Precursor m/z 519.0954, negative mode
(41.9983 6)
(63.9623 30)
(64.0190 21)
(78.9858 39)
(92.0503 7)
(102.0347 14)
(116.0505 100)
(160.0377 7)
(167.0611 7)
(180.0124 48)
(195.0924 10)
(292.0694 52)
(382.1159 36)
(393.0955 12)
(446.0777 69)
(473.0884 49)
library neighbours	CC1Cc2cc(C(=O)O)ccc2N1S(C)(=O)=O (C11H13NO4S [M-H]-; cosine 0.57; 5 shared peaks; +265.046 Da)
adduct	[M+HCOO]-
formula	C22H17F3N4O3S
fragments	473.0884 C22H16F3N4O3S-; 446.0777 C21H15F3N3O3S-; 180.0124 C8H6NO2S-; 116.0505 C8H6N-; 78.9858 CH3O2S-
instrument	Orbitrap ID-X, MSn scans merged into one pseudo-MS2
collision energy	NCE 15/20/40/60 merged
